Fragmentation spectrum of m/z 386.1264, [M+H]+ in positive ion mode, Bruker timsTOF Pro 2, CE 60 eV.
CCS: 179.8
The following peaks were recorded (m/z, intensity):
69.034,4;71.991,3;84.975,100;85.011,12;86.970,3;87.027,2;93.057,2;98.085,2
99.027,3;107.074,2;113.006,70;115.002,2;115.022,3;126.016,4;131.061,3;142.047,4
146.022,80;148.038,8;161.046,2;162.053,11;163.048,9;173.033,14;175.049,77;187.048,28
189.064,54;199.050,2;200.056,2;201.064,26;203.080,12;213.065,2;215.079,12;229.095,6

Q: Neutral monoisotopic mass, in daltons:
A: 385.1184
Q: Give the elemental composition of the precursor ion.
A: C16H19F3N5OS+
Q: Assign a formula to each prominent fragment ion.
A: 215.079 C10H10F3N2+; 203.080 C9H10F3N2+; 201.064 C9H8F3N2+; 189.064 C8H8F3N2+; 187.048 C8H6F3N2+; 175.049 C7H6F3N2+; 173.033 C7H4F3N2+; 146.022 C6H3F3N+
Q: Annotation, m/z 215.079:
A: C10H10F3N2+
Q: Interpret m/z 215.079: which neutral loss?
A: C6H9N3OS
Q: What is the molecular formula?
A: C16H18F3N5OS
Q: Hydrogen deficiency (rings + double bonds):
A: 9
Q: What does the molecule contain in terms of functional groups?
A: amide, aniline nitrogen, pyridine, trifluoromethyl
Q: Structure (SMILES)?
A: CCc1nnsc1C(=O)N1CCCN(c2ccc(C(F)(F)F)cn2)CC1
Q: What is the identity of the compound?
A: 1-(4-ethyl-1,2,3-thiadiazole-5-carbonyl)-4-[5-(trifluoromethyl)pyridin-2-yl]-1,4-diazepane
